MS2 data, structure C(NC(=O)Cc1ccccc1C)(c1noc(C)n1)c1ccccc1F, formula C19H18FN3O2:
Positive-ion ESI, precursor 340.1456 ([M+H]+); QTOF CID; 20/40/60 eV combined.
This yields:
77.0386[6] | 79.0544[5] | 95.0296[5] | 97.0452[3] | 103.0546[4] | 105.0703[59] | 120.0374[21] | 122.0406[13] | 124.0562[26] | 149.0516[41] | 150.0356[36] | 166.0781[8] | 191.0622[100] | 208.0887[17] | 340.1452[2]
Ion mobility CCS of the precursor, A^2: 174.2
